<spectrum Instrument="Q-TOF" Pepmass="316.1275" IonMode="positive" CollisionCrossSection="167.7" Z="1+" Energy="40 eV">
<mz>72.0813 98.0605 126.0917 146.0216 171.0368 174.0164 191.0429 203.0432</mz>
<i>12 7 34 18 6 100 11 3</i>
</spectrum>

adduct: [M+H]+
formula: C14H16F3N3O2
precursor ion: C14H17F3N3O2+
fragments: 191.0429 C7H6F3N2O+, 174.0164 C7H3F3NO+, 146.0216 C6H3F3N+, 126.0917 C7H12NO+, 72.0813 C4H10N+
groups: amide, pyridine, pyrrolidine, trifluoromethyl
smiles: O=C(NCCC(=O)N1CCCC1)c1cnccc1C(F)(F)F
